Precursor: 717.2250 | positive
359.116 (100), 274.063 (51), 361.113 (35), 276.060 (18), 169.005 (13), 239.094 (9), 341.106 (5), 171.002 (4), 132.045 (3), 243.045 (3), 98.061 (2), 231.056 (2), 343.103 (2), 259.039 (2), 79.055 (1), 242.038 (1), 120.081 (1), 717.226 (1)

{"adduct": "[2M+H]+", "neutral_mass": "358.1084", "formula": "C19H19ClN2O3", "precursor_ion": "C38H39Cl2N4O6+", "groups": "amide, lactam, methoxy, benzene ring, aryl chloride", "smiles": "COc1ccc(Cl)cc1C(=O)Nc1cccc(CN2CCCC2=O)c1", "instrument": "Bruker timsTOF Pro 2", "collision_energy": "20/40/60 eV combined", "ccs": "241.8"}
